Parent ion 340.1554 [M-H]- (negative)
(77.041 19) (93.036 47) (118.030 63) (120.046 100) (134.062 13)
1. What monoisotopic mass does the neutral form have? 341.1627
2. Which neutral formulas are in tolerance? C20H23NO4 (-0.1 ppm), C12H25ClFN5O3 (-0.9 ppm), C15H32ClNOS2 (+3.8 ppm); 42 CHNOPSFCl formulas within 10 ppm
3. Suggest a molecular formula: C20H23NO4
4. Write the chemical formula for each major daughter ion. 134.062 C8H8NO-, 93.036 C6H5O-, 77.041 C6H5-
5. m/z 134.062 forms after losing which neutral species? C12H14O3
6. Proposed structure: c1cccc(OC)c1C(C)NC(=O)CC(C)(C(=O)O)c1ccccc1
7. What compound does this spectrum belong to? 3-{[1-(2-methoxyphenyl)ethyl]carbamoyl}-2-methyl-2-phenylpropanoic acid
8. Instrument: Bruker timsTOF Pro 2
9. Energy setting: 60 eV
10. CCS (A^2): 182.6
